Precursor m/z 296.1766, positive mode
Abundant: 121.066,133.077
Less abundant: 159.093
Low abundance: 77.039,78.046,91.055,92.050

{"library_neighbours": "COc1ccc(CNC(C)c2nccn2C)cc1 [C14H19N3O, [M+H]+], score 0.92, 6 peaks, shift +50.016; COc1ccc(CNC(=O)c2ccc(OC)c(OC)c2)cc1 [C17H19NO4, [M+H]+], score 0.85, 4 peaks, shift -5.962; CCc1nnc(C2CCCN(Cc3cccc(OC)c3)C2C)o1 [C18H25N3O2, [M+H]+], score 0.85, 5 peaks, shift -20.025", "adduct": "[M+H]+", "candidate_formulas": "C15H22FN3O2 (-1.0 ppm), C10H23ClFN7 (+1.9 ppm), C18H21N3O (+2.9 ppm), C15H25N3OS (-8.5 ppm); 14 CHNOPSFCl formulas within 10 ppm", "formula": "C18H21N3O", "fragments": "159.093 C10H11N2+, 133.077 C8H9N2+, 121.066 C8H9O+, 92.050 C6H6N+, 91.055 C7H7+, 77.039 C6H5+", "smiles": "COc1ccc(CNC(C)c2nc3ccccc3n2C)cc1", "instrument": "Bruker timsTOF Pro 2", "collision_energy": "40 eV", "ccs": "162.7"}
